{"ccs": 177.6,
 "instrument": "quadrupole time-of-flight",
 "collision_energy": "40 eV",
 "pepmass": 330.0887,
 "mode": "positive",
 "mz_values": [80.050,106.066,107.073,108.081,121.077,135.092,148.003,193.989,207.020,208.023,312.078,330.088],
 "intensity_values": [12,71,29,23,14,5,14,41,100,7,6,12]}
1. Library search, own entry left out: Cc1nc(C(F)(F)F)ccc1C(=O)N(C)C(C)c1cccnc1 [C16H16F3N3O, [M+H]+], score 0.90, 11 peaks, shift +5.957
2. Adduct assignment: [M+H]+
3. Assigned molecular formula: C14H14F3N3OS
4. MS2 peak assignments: 312.078 C14H13F3N3S+; 207.020 C7H6F3N2S+; 193.989 C6H3F3NOS+; 108.081 C7H10N+
5. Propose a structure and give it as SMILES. Cc1nc(C(F)(F)F)sc1C(=O)N(C)C(C)c1cccnc1
